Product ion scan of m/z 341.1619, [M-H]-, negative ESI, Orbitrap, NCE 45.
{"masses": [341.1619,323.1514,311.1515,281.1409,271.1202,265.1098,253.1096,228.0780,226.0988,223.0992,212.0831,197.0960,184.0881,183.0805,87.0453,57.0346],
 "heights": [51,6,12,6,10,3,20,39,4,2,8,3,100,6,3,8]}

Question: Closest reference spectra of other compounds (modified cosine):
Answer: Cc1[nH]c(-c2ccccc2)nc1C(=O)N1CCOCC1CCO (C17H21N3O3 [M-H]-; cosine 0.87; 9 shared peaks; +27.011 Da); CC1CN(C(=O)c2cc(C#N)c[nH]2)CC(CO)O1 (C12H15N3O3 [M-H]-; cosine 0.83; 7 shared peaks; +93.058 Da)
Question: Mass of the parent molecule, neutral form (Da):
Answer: 342.1692
Question: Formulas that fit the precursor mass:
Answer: C18H22N4O3 (0.0 ppm), C17H30Cl2F2 (-0.3 ppm), C13H22F4N4O2 (+3.8 ppm); 25 CHNOPSFCl formulas within 5 ppm
Question: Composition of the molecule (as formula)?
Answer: C18H22N4O3
Question: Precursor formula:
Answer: C18H21N4O3-
Question: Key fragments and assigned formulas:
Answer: 253.1096 C14H13N4O-, 228.0780 C12H10N3O2-, 184.0881 C11H10N3-
Question: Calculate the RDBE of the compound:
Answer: 10
Question: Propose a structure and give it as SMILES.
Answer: O=C(c1ccc(-c2n[nH]c(C3CC3)n2)cc1)N1CCOCC1CCO
